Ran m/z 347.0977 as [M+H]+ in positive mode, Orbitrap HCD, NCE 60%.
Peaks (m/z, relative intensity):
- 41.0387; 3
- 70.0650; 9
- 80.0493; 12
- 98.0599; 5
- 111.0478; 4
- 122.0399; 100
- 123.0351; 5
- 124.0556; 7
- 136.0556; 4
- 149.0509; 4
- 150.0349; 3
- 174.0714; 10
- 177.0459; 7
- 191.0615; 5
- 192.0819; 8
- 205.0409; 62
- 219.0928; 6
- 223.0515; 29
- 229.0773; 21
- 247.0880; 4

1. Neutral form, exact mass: 346.0900
2. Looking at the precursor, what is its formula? C16H16FN4O2S+
3. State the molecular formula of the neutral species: C16H15FN4O2S
4. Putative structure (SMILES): c1(NC(=O)c2nn(-c3ccc(F)cc3)cc2OCCC)nccs1
